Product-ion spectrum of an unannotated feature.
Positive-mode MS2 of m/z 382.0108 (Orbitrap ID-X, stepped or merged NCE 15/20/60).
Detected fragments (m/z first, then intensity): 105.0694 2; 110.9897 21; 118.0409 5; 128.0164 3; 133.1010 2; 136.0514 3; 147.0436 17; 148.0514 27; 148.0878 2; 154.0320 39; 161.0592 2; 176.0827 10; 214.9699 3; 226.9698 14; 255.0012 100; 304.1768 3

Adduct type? [M+H]+. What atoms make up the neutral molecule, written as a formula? C16H16BrNO3S. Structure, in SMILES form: CC(NC(=O)c1cccs1)c1cc2c(cc1Br)OCCCO2. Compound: N-[1-(8-bromo-3,4-dihydro-2H-1,5-benzodioxepin-7-yl)ethyl]-2-thiophenecarboxamide.
